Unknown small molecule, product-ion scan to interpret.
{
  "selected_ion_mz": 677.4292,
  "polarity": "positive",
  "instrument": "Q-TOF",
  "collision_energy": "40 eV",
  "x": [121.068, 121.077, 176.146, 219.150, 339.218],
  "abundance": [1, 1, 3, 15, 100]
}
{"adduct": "[2M+H]+", "formula": "C20H26N4O", "smiles": "O=C(NC1CCc2cn[nH]c2C1)c1ccc(N2CCCCCC2)cc1", "name": "4-(azepan-1-yl)-N-(4,5,6,7-tetrahydro-1H-indazol-6-yl)benzamide"}
